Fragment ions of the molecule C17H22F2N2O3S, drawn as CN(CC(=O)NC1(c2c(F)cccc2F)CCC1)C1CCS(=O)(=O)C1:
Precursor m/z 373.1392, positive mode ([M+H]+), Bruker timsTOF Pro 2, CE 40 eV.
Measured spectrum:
**major (>30%)** 127.0359 162.0588 167.0672
**moderate (5-30%)** 139.0361
**minor (<5%)** 147.0606
Collision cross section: 183.0
